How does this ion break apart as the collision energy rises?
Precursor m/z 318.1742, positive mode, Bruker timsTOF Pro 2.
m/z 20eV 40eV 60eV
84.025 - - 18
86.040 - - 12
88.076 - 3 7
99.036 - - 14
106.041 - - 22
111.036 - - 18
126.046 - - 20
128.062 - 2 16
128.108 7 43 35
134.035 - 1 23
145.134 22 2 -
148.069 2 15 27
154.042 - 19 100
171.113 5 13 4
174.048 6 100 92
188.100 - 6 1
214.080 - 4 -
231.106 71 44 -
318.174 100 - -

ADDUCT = [M+H]+
FRAGMENTS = 231.106 C9H13F2N4O+; 174.048 C6H6F2N3O+; 171.113 C8H15N2O2+; 148.069 C5H8F2N3+; 145.134 C7H17N2O+; 134.035 C6H4N3O+; 128.108 C7H14NO+; 128.062 C5H7FN3+
FORMULA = C13H21F2N5O2
SMILES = N(CC(C)N1CCOCC1)C(=O)Nc1ccn(CC(F)F)n1
